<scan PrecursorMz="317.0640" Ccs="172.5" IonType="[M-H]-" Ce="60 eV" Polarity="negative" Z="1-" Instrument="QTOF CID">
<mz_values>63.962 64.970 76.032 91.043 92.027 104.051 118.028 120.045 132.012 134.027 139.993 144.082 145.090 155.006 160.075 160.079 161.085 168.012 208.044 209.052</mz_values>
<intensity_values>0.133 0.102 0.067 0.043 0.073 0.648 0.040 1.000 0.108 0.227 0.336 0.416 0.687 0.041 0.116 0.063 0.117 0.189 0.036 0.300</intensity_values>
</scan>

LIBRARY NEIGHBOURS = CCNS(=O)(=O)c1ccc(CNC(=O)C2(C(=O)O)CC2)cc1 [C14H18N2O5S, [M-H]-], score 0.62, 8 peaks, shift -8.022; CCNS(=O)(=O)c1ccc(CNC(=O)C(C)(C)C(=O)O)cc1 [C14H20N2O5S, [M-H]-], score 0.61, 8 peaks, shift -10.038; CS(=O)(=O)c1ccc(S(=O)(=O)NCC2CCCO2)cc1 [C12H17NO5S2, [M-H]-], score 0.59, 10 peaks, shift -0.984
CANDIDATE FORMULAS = C20H14O2S (-0.5 ppm), C9H19O10P (-1.0 ppm), C12H18N2O4S2 (+1.5 ppm), C15H12ClFN4O (+9.1 ppm); 81 CHNOPSFCl formulas within 10 ppm
FORMULA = C12H18N2O4S2
NAME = N4-(cyclopropylmethyl)-N1,N1-dimethylbenzene-1,4-disulfonamide
SMILES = CN(C)S(=O)(=O)c1ccc(S(=O)(=O)NCC2CC2)cc1
